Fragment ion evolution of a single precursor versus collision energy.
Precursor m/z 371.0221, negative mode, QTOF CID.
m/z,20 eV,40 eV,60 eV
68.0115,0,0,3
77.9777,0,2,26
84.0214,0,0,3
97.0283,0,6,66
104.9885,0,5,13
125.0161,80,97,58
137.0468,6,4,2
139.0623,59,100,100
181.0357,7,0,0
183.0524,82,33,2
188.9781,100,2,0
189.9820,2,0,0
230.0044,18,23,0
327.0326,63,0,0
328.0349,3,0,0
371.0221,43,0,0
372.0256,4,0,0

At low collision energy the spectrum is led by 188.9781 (C7H6ClO2S-); at high energy, 139.0623 (C5H7N4O-) takes over.
Adduct	[M-H]-
Fragments	327.0326 C12H12ClN4O3S-; 230.0044 C9H9ClNO2S-; 188.9781 C7H6ClO2S-; 183.0524 C6H7N4O3-; 139.0623 C5H7N4O-; 125.0161 C7H6Cl-; 77.9777 CH2O2S-
Formula	C13H13ClN4O5S
Smiles	c1(CS(=O)(=O)N2Cc3n[nH]c(=O)n3CC2C(=O)O)ccccc1Cl
